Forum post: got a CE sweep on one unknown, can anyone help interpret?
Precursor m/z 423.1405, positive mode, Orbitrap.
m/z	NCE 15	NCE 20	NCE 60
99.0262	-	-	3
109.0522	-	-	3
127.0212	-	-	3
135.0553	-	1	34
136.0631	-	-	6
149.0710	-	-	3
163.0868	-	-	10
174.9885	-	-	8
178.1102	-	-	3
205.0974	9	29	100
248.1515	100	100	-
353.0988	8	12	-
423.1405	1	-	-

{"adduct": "[M+H]+", "formula": "C20H26N2O4S2", "smiles": "O=S(=O)(Nc1ccc2c(c1)N(CCC)C(=O)C(C)(C)CO2)c1ccc(CC)s1"}
